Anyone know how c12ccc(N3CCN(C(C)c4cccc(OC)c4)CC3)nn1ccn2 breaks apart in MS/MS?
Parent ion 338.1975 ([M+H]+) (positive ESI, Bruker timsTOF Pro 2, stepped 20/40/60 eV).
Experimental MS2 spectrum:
105.0705: 4 / 120.0566: 18 / 135.0810: 12 / 147.0680: 14 / 161.0831: 10 / 175.0987: 12 / 202.1096: 9 / 338.1989: 100
